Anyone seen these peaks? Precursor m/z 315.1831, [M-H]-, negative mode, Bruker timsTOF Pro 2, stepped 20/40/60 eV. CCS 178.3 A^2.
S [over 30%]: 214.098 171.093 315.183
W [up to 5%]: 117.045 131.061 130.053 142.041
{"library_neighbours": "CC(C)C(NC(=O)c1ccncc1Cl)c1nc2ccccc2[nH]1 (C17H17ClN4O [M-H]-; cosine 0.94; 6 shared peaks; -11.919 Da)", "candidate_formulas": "C17H24N4O2 (+1.4 ppm), C17H32OS2 (+2.9 ppm), C14H28ClF3N2 (+3.4 ppm), C12H24F4N4O (+5.5 ppm), C10H21FN10O (+6.3 ppm); 19 CHNOPSFCl formulas within 10 ppm", "formula": "C17H24N4O2", "fragments": "214.098 C12H12N3O-; 171.093 C11H11N2-; 131.061 C8H7N2-; 117.045 C7H5N2-", "smiles": "CC(C)C(NC(=O)N1CCCC(O)C1)c1nc2ccccc2[nH]1"}
